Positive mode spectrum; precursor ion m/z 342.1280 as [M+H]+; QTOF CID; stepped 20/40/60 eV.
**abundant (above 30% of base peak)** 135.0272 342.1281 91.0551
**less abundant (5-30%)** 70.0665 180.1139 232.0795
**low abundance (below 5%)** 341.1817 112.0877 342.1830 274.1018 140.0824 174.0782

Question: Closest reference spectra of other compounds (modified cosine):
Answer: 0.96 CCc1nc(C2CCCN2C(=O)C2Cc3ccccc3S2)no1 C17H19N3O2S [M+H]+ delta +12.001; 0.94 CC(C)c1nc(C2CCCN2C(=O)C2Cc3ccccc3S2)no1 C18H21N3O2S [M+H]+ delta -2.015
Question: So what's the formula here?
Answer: C18H19N3O2S
Question: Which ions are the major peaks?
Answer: 135.0272 C8H7S+, 91.0551 C7H7+, 70.0665 C4H8N+
Question: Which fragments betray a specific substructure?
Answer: 91.0551 = benzyl/tropylium; 70.0665 = pyrrolinium (proline/pyrrolidine immonium)
Question: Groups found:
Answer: amide; thioether; benzene ring; pyrrolidine
Question: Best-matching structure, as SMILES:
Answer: O=C(C1Cc2ccccc2S1)N1CCCC1c1noc(C2CC2)n1
